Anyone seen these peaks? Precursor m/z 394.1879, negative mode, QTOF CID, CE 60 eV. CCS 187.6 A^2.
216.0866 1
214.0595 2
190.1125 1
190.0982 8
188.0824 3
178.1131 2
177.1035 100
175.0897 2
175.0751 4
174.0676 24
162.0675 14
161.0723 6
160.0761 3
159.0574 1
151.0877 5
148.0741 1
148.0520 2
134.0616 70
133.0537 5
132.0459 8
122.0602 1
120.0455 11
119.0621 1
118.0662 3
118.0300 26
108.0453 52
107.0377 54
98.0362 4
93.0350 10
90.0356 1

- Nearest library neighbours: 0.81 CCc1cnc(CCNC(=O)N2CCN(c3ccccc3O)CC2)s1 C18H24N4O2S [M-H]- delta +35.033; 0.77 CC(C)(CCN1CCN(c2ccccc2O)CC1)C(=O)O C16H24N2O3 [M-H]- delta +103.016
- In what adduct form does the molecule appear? [M-H]-
- Which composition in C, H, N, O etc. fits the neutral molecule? C21H25N5O3
- Composition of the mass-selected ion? C21H24N5O3-
- Structure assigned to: 3-{2-hydroxy-5,7-dimethylpyrazolo[1,5-a]pyrimidin-6-yl}-1-[4-(2-hydroxyphenyl)piperazin-1-yl]propan-1-one
- Predicted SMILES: Cc1nc2cc(O)nn2c(C)c1CCC(=O)N1CCN(c2ccccc2O)CC1
